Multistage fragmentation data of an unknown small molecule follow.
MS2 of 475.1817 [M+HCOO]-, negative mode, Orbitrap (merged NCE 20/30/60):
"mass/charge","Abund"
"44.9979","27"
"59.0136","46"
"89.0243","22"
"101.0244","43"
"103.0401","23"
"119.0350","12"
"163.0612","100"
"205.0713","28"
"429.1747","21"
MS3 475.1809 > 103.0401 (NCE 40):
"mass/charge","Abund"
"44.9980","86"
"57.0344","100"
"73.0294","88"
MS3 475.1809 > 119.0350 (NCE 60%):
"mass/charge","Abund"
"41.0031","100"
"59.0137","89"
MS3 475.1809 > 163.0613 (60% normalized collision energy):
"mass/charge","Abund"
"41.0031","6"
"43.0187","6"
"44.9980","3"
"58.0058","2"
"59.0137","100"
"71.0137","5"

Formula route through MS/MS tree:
C21H31O12- -(C17H24O9)-> C4H7O3-
C21H31O12- -(C17H24O8)-> C4H7O4-
C21H31O12- -(C15H20O7)-> C6H11O5-
1. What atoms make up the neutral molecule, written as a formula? C20H30O10
2. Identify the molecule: 2-Phenylethyl D-rutinoside
3. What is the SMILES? CC1OC(OCC2OC(OCCc3ccccc3)C(O)C(O)C2O)C(O)C(O)C1O
4. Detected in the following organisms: Atractylodes lancea, Atractylodes japonica
